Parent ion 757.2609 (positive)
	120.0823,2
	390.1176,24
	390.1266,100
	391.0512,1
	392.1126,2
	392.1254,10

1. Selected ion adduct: [2M+Na]+
2. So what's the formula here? C20H21N3O2S
3. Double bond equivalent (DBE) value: 12
4. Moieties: amide, primary amine, benzene ring, thiazole
5. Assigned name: N-[4-(aminomethyl)phenyl]-N-methyl-2-(5-methyl-2-oxo-4-phenyl-2,3-dihydro-1,3-thiazol-3-yl)acetamide
6. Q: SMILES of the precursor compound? Cc1sc(=O)n(CC(=O)N(C)c2ccc(CN)cc2)c1-c1ccccc1
7. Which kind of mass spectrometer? Bruker timsTOF Pro 2
8. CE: 60 eV
9. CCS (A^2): 283.5
